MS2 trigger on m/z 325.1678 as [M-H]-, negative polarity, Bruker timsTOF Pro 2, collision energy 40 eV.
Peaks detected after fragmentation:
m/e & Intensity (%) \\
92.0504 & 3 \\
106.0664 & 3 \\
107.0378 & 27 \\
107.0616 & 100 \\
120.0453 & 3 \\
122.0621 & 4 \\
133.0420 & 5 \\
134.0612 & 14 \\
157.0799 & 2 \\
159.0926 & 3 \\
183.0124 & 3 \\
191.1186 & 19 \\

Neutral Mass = 326.1743
Precursor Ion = C18H21N4O2-
Fragments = 191.1186 C11H15N2O-; 134.0612 C8H8NO-; 133.0420 C7H5N2O-; 122.0621 C7H8NO-; 107.0616 C6H7N2-
Formula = C18H22N4O2
Rdbe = 10
Groups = methoxy, aniline nitrogen, urea, benzene ring, pyridine, piperazine
Smiles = COc1ccccc1N1CCN(C(=O)Nc2ccnc(C)c2)CC1
Name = 4-(2-methoxyphenyl)-N-(2-methylpyridin-4-yl)piperazine-1-carboxamide
